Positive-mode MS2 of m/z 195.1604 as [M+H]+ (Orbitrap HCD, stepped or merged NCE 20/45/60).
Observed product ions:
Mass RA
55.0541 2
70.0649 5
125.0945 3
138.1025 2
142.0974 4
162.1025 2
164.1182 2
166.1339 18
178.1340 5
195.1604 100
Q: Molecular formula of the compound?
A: C10H18N4
Q: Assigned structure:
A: CC(C)c1nnc2n1CC(CN)CC2
